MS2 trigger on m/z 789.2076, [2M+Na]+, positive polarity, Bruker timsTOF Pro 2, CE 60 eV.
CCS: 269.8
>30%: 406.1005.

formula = C20H18FN3O2S
